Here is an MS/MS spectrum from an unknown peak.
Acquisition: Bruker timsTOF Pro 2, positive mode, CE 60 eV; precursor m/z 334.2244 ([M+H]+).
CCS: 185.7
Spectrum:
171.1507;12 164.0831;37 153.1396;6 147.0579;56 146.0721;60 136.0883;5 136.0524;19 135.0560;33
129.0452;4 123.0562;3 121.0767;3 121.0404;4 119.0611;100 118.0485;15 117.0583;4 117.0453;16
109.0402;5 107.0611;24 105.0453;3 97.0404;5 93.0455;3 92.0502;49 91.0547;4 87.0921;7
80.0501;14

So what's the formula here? C17H27N5O2
Molecular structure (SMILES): C1CCC(O)C1N1CCN(C(=O)c2cn[nH]c2C2CCNC2)CC1
Library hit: 2-{4-[5-(pyrrolidin-3-yl)-1H-pyrazole-4-carbonyl]piperazin-1-yl}cyclopentan-1-ol
